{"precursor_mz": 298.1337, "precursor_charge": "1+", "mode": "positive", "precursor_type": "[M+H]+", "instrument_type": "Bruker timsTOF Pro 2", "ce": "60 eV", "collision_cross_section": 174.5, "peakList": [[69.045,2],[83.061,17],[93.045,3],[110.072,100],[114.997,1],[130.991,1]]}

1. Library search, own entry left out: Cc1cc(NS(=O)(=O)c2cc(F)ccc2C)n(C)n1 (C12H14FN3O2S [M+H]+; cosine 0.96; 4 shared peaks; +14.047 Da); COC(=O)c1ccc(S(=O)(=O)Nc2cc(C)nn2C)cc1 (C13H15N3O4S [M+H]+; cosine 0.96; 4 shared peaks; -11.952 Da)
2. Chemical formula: C12H19N5O2S
3. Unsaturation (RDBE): 6
4. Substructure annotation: sulfonamide; pyrazole
5. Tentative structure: Cc1cc(NS(=O)(=O)c2cnn(C(C)(C)C)c2)n(C)n1
